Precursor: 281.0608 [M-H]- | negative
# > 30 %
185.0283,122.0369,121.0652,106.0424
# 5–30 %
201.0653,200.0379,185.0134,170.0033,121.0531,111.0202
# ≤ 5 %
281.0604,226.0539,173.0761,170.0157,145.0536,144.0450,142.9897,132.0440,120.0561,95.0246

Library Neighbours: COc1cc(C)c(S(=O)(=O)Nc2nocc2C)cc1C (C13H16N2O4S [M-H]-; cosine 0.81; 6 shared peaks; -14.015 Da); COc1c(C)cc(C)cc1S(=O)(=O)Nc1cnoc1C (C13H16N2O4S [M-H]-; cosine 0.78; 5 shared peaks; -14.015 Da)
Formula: C12H14N2O4S
Smiles: COc1ccc(S(=O)(=O)NCc2cocn2)c(C)c1
Instrument: Bruker timsTOF Pro 2
Collision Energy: 40 eV
Ccs: 162.8
